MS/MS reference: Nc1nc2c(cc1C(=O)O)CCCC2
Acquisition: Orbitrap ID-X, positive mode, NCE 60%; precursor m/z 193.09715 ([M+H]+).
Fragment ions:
above 30% of base peak: [105.04452]
5-30%: [55.02895 79.05402 103.05400 119.06020 120.08063 130.06499 132.06804 147.09151 175.08653]
below 5%: [81.04452 93.06965 95.04895 142.05241]
